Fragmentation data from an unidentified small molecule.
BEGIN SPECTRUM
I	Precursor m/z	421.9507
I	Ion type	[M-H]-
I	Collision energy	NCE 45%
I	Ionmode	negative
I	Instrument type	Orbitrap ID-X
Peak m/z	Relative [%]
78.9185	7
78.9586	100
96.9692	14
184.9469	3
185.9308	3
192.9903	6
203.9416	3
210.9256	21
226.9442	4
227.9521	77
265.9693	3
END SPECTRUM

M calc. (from [M-H]-): 421.9507 + 1.0073 = 422.9580 Da
Elemental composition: C10H11BrN5O7P, +0.1 ppm, RDBE 8.
Top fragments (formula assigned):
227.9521 C5H3BrN5O-, loss of C5H7O6P
210.9256 C5BrN4O-, loss of C5H10NO6P
192.9903 C5H6O6P-, loss of C5H4BrN5O
96.9692 H2O4P-, loss of C10H8BrN5O3; dihydrogen phosphate
78.9586 O3P-, loss of C10H10BrN5O4; metaphosphate
78.9185 Br-, loss of C10H10N5O7P; bromide
Fragmentation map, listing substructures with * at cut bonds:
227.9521 *n1c(Br)nc2c(=O)nc(N)[nH]c21
210.9256 *c1nc(=O)c2nc(Br)n(*)c2[nH]1
192.9903 *C1OC2COP(=O)(O)OC2C1O
96.9692 *OP(=O)(O)O*
The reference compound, Nc1nc(=O)c2nc(Br)n(C3OC4COP(=O)(O)OC4C3O)c2[nH]1, has the formula C10H11BrN5O7P.
Isomeric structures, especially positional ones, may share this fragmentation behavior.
